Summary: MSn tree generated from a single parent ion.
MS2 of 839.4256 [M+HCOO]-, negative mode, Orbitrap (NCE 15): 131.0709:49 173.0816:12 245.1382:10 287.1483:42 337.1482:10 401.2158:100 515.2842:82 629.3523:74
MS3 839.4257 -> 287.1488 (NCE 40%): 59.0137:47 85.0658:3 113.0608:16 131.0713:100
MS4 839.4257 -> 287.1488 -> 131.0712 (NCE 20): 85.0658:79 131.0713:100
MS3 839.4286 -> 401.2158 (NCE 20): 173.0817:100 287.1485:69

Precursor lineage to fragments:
C39H67O19- -(C25H44O13)-> C14H23O6- -(C8H12O3)-> C6H11O3-
C39H67O19- -(C19H34O11)-> C20H33O8-
Question: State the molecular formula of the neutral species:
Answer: C38H66O17
Question: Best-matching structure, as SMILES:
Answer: C(=O)(OCC(O)C(O)C(O)C(O)CO)C(OC(=O)C(OC(=O)C(OC(=O)C(OC(=O)C(OC(C)=O)C(C)CC)C(C)CC)C(C)CC)C(C)CC)C(C)CC
